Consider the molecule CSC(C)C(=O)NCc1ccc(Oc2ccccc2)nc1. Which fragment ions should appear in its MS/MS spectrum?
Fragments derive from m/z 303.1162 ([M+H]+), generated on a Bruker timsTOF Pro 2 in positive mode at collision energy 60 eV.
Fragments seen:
mz,intensity
199.088,100
123.056,35
77.040,33
198.091,28
105.046,26
108.045,21
154.066,20
104.051,17
78.038,17
144.082,14
172.078,13
171.093,10
184.074,9
185.084,9
127.055,8
156.082,7
CCS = 175.7
